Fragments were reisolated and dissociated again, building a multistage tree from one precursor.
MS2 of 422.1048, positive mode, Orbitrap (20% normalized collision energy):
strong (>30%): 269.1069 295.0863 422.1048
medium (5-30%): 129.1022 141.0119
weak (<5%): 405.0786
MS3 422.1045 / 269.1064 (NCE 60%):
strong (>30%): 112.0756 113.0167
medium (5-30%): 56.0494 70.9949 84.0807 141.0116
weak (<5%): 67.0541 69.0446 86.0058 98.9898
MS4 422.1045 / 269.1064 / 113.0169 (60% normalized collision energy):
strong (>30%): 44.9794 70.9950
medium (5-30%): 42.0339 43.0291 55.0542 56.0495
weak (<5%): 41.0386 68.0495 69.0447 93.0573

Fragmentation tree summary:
C18H21ClN5O3S+, minus C7H4ClNO gives C11H17N4O2S+, minus C7H12N2O2 gives C4H5N2S+
Question: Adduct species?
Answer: [M+H]+
Question: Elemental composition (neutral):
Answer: C18H20ClN5O3S
Question: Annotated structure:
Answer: NC(=O)C1CCN(C(=O)Cc2csc(NC(=O)Nc3ccc(Cl)cc3)n2)CC1
Question: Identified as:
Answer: 1-[2-(2-{[(4-CHLOROPHENYL)CARBAMOYL]AMINO}-1,3-THIAZOL-4-YL)ACETYL]PIPERIDINE-4-CARBOXAMIDE
